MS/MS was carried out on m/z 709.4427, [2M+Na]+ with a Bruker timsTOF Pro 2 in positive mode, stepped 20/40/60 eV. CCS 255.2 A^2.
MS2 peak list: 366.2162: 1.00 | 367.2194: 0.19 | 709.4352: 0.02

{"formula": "C20H29N3O2"}
